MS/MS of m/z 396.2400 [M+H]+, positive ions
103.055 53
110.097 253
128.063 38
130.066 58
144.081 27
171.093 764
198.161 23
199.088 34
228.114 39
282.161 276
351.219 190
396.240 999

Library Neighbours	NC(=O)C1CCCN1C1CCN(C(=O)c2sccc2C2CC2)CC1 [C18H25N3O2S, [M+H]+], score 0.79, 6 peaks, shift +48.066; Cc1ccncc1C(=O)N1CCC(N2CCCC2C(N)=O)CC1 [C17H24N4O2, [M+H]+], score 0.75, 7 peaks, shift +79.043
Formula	C22H29N5O2
Groups	amide; tertiary amine; benzene ring; piperidine; pyrrolidine; pyrazole
Smiles	Cc1nn(CC(=O)N2CCC(N3CCCC3C(N)=O)CC2)cc1-c1ccccc1
Instrument	Bruker timsTOF Pro 2
Collision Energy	20/40/60 eV combined
Ccs	188.6
